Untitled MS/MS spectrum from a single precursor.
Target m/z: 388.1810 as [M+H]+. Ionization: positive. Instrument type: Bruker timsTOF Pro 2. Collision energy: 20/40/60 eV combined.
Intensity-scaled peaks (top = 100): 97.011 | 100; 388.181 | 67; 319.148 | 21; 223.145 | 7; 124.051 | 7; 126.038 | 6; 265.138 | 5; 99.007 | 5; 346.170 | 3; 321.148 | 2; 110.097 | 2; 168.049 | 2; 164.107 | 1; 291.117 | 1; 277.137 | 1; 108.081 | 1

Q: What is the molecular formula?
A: C19H25N5O2S
Q: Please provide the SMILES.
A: CC(=O)N(Cc1ccsc1)C1CC12CCN(C(=O)CCn1cncn1)CC2
